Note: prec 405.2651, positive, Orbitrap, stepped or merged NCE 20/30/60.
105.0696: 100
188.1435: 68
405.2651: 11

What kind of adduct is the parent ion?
[M+H]+
What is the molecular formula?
C25H32N4O
Write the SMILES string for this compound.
c1(C)ccccc1CN1CCC(N2CCC(n3c(=O)[nH]c4ccccc43)CC2)CC1
Molecule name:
TBPB
